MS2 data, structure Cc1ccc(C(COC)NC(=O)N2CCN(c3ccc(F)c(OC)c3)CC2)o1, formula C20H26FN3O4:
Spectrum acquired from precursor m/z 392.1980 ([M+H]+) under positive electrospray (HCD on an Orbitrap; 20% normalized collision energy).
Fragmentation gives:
97.0646 3
109.0645 10
139.0751 100
149.0230 2
211.1242 74
237.1034 15
310.1564 8
